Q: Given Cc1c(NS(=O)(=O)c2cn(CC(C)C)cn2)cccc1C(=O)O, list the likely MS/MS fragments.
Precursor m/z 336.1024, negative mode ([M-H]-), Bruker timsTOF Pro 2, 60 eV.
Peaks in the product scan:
major: m/z 123.092 [C7H11N2-]
moderate: m/z 82.016 202.065 [C7H12N3O2S-] 106.066 [C7H8N-] 146.004 [C3H4N3O2S-] 105.058 [C7H7N-] 172.088 107.062 [C6H7N2-]
minor: m/z 80.037 108.060
CCS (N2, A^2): 181.3
